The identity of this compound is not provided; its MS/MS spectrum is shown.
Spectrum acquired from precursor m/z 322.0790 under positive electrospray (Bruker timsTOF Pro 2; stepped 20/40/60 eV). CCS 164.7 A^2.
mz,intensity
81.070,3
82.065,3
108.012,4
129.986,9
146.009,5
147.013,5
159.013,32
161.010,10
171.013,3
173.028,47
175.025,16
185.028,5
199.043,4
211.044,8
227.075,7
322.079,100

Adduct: [M+H]+
Formula: C12H17ClFN3O2S
Smiles: CS(=O)(=O)NCC1CCCN(c2ncc(Cl)cc2F)C1
